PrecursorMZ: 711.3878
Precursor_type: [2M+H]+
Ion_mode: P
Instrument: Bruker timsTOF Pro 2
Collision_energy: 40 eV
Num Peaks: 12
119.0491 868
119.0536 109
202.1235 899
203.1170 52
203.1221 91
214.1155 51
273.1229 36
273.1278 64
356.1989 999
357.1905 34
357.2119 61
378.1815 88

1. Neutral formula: C20H25N3O3
2. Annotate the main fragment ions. 356.1989 C20H26N3O3+, 202.1235 C13H16NO+, 119.0491 C8H7O+
3. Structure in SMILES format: Cc1cccc(C(=O)N2CCCCC2c2nnc(C3CCOCC3)o2)c1
